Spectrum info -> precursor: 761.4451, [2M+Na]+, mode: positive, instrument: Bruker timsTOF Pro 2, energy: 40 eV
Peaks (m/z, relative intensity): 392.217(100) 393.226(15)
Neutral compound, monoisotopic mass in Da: 369.2277. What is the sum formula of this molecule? C19H27N7O.
